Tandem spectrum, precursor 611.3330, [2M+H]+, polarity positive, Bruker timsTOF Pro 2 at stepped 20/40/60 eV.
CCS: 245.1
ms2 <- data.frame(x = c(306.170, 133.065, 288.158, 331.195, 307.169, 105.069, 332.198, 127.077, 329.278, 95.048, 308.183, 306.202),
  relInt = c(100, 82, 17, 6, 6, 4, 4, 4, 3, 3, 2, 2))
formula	C17H23NO4
name	3-[(2,5-dimethylphenyl)formamido]-2-(oxan-4-yl)propanoic acid
smiles	OC(=O)C(CNC(=O)c1cc(C)ccc1C)C1CCOCC1
